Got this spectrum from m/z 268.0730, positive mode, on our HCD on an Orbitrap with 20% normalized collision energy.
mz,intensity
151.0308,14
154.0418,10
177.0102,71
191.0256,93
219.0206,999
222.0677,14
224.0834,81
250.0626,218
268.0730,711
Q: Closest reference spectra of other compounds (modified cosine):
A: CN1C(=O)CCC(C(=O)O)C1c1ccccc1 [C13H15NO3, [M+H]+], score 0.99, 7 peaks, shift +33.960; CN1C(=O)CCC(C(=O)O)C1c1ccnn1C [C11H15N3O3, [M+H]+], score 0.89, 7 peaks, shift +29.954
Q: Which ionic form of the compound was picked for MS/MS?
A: [M+H]+
Q: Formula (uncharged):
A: C13H14ClNO3
Q: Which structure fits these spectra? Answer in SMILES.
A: c1c(Cl)cccc1C1C(C(=O)O)CCC(=O)N1C
